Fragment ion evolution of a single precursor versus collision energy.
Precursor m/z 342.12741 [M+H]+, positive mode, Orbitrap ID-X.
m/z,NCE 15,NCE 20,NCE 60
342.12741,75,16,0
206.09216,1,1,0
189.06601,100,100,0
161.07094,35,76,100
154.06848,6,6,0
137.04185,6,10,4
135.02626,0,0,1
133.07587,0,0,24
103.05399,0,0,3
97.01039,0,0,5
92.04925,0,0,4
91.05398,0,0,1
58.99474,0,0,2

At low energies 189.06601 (C10H9N2O2+) dominates the spectrum; 161.07094 (C9H9N2O+) does so at high energies.
{"fragments": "189.06601 C10H9N2O2+, 161.07094 C9H9N2O+, 133.07587 C8H9N2+", "formula": "C18H19N3O2S", "smiles": "Cn1c(=O)n(CC(=O)N2CCCC2c2ccsc2)c2ccccc21"}
